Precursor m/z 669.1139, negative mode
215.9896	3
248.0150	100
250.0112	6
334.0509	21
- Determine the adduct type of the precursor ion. [2M-H]-
- State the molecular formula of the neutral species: C13H18ClNO5S
- Assigned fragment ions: 248.0150 C9H11ClNO3S-; 215.9896 C8H7ClNO2S-
- Notes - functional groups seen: carboxylic acid; methoxy; sulfonamide; benzene ring; aryl chloride
- Elucidated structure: CCN(CC(C)C(=O)O)S(=O)(=O)c1ccc(Cl)cc1OC
- Structure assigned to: 3-(N-ethyl-4-chloro-2-methoxybenzenesulfonamido)-2-methylpropanoic acid
- Which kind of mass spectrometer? Bruker timsTOF Pro 2
- Collision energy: 40 eV
- CCS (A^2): 236.7
